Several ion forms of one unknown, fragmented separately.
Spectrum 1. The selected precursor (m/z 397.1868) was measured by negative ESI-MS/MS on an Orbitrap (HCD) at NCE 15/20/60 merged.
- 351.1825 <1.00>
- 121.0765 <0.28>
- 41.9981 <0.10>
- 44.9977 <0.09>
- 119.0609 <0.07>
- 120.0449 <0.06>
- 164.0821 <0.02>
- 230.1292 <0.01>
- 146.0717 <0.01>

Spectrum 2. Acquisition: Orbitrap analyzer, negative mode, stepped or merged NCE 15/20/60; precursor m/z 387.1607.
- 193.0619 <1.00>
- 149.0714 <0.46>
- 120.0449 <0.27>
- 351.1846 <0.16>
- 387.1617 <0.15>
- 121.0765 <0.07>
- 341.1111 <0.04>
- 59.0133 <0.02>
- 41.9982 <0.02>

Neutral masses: 352.1886 from 397.1868 as [M+HCOO]-; 352.1913 from 387.1607 as [M+Cl]-.
{"formula": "C20H24N4O2", "fragments": "from the [M+HCOO]- precursor, 351.1825 C20H23N4O2-; 121.0765 C7H9N2-; 120.0449 C7H6NO-; 119.0609 C7H7N2-; 41.9981 CNO-", "smiles": "O=C(NC1CCCN(C(=O)c2ccccc2)C1)c1n[nH]c2c1CCCC2"}
